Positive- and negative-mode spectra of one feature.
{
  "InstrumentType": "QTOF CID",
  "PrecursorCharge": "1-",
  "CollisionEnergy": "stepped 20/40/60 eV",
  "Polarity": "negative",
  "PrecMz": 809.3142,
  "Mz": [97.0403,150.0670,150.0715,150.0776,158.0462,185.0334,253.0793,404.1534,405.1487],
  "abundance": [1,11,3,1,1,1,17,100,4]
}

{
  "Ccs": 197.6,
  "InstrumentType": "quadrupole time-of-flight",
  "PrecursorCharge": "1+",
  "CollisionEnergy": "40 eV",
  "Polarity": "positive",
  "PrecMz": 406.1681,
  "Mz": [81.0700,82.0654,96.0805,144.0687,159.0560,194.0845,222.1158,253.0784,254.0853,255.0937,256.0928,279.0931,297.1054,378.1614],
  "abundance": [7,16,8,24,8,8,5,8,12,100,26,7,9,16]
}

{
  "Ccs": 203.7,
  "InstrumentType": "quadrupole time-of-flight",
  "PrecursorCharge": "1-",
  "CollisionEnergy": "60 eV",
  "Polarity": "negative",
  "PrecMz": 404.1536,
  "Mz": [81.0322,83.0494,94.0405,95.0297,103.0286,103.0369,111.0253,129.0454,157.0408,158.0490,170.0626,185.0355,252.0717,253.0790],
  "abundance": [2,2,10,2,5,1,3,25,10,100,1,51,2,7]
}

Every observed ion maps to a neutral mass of 405.1607 from 809.3142 as [2M-H]-; 405.1608 from 406.1681 as [M+H]+; 405.1609 from 404.1536 as [M-H]-.
formula: C22H20FN5O2
fragments: from the [M-H]- precursor, 253.0790 C15H10FN2O-, 185.0355 C10H5N2O2-, 157.0408 C9H5N2O-, 129.0454 C8H5N2-, 94.0405 C4H4N3-
smiles: O=C(CCCCc1c[nH]nn1)Nc1ccc(Oc2ccc(F)cc2)c2ccncc12
